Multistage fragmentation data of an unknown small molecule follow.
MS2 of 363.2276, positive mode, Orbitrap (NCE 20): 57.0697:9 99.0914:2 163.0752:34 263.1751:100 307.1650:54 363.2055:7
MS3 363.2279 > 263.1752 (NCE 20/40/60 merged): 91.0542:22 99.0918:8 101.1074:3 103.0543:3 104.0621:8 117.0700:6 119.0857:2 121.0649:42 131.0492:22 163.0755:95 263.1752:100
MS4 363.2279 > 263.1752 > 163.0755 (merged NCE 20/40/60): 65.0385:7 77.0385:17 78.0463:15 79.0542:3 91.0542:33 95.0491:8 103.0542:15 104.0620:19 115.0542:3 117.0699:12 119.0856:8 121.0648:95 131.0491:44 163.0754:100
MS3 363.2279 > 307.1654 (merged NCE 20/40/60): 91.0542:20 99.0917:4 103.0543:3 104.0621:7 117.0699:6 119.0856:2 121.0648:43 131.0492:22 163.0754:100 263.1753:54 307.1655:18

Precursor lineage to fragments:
C20H31N2O4+ -(C5H8O2)-> C15H23N2O2+ -(C5H12N2)-> C10H11O2+
C20H31N2O4+ -(C4H8)-> C16H23N2O4+
{"adduct": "[M+H]+", "formula": "C20H30N2O4", "smiles": "COC(=O)Cc1ccc(CN2CCN(C(=O)OC(C)(C)C)C(C)C2)cc1"}
